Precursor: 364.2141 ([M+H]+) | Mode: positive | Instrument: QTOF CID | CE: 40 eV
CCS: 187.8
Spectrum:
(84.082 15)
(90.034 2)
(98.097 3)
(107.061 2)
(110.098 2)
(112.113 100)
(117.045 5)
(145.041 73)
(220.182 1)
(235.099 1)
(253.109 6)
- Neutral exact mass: 363.2059
- Proposed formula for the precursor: C21H26N5O+
- Major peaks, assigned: 145.041 C8H5N2O+, 112.113 C7H14N+, 84.082 C5H10N+
- m/z 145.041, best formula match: C8H5N2O+
- Precursor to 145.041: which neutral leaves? C13H21N3
- Anyone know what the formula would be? C21H25N5O
- Rings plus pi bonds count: 12
- Functional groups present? amide; tertiary amine; benzene ring; pyridine; pyrrolidine; pyrazole
- Output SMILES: CCN1CCCC1CN(Cc1ccncc1)C(=O)c1cccc2cn[nH]c12
- Identify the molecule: N-[(1-ethylpyrrolidin-2-yl)methyl]-N-[(pyridin-4-yl)methyl]-1H-indazole-7-carboxamide
